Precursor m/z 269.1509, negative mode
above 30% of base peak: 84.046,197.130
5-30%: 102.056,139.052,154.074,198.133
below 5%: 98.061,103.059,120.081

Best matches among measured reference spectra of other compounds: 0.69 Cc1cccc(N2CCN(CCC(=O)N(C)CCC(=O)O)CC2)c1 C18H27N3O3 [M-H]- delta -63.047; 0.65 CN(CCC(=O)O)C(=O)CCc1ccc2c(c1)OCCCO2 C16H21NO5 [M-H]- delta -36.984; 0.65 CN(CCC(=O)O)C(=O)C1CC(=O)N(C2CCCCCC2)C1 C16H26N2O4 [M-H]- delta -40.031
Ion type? [M-H]-
Identify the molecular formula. C13H22N2O4
Note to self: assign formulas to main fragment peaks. 197.130 C10H17N2O2-, 154.074 C7H10N2O2-, 139.052 C6H7N2O2-, 102.056 C4H8NO2-, 84.046 C4H6NO-
Predicted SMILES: CC(C)C(C(=O)N(C)CCC(=O)O)N1CCCC1=O
Which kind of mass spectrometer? Bruker timsTOF Pro 2
CE: 40 eV
CCS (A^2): 163.2
